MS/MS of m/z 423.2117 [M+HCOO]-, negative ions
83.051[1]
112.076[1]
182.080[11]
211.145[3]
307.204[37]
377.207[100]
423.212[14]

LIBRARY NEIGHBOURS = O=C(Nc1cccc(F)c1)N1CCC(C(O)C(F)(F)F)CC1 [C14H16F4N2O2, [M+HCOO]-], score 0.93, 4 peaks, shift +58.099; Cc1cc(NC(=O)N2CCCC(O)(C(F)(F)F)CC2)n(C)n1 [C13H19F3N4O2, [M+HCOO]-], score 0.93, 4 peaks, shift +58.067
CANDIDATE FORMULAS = C20H33ClF2O2 (-0.6 ppm), C18H29F3N2O3 (+1.2 ppm), C26H28F2 (-6.4 ppm); 46 CHNOPSFCl formulas within 10 ppm
FORMULA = C18H29F3N2O3
GROUPS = alcohol, urea, piperidine, trifluoromethyl
SMILES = FC(F)(F)C(O)C1CCCN(C(=O)NC2CCOC3(CCCCC3)C2)C1
INSTRUMENT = Bruker timsTOF Pro 2
COLLISION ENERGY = 20 eV
CCS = 199.4
